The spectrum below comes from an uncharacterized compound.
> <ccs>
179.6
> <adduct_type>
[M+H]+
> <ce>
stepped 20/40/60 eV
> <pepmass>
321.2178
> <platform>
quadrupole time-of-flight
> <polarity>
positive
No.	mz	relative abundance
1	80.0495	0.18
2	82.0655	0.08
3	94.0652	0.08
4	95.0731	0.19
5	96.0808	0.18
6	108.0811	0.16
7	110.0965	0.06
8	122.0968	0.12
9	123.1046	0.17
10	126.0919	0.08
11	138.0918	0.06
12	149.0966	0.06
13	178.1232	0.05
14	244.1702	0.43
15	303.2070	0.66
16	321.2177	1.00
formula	C18H28N2O3
rdbe	6
groups	amide; alcohol; tertiary amine; benzene ring; piperidine
smiles	C(=O)(CC1(O)CCCN(CCOc2cc(C)ccc2C)C1)NC
